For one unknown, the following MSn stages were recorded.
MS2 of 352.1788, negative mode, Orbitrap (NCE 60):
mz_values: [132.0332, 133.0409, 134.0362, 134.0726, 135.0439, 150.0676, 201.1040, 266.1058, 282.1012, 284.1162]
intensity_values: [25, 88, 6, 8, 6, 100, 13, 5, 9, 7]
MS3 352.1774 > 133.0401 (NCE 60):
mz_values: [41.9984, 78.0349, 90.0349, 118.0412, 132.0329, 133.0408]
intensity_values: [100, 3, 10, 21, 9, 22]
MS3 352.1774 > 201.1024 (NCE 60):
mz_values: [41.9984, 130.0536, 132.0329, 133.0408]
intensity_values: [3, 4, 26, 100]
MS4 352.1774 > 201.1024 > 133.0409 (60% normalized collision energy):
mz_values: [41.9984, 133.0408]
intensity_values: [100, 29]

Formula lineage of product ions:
C19H22N5O2- -(C12H17N3O)-> C7H5N2O-
C19H22N5O2- -(C7H9N3O)-> C12H13N2O- -(C5H8)-> C7H5N2O-
adduct: [M-H]-
formula: C19H23N5O2
smiles: CC(C)c1cc(NC(=O)c2ccc3c(c2)[nH]c(=O)n3C2CCCC2)n[nH]1
